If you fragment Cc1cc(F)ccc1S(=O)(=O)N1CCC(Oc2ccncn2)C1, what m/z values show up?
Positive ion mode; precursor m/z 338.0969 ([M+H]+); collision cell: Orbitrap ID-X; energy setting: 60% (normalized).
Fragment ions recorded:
strong (>30%): 109.0444 97.0392
medium (5-30%): 173.0067 137.0507 127.0551 125.0394 70.0284 68.0491
weak (<5%): 83.0288
